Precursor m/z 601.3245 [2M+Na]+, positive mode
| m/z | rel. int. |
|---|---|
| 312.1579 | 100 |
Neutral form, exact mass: 289.1678. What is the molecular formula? C17H23NO3. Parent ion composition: C34H46N2NaO6+. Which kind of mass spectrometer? Bruker timsTOF Pro 2. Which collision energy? 20 eV. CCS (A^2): 240.5.
